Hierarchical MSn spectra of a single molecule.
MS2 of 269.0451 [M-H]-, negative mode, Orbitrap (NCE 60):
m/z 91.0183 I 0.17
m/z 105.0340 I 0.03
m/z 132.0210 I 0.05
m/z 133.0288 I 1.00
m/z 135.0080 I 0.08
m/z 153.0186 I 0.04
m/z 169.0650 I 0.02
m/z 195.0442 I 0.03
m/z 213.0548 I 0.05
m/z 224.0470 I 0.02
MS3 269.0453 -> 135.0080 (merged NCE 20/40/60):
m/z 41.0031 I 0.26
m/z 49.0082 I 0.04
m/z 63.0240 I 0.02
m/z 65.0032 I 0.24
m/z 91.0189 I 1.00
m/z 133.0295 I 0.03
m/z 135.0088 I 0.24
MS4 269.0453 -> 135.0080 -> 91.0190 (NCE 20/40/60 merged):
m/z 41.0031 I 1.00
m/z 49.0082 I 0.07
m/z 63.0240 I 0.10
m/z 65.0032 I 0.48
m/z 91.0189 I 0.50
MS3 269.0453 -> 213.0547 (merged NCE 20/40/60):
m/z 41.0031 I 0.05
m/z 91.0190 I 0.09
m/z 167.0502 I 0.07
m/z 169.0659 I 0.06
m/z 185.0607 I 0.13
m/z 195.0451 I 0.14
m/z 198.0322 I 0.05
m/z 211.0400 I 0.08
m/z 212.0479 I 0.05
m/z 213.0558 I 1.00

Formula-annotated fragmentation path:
C15H9O5- -(C8H6O2)-> C7H3O3- -(CO2)-> C6H3O-
C15H9O5- -(C2O2)-> C13H9O3-
Q: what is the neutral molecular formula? C15H10O5. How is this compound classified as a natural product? Shikimates and Phenylpropanoids / Flavonoids. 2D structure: O=C1C(=Cc2ccc(O)c(O)c2)Oc2cc(O)ccc21. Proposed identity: Sulfuretin. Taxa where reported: Toxicodendron vernicifluum, Dalbergia odorifera, among others.
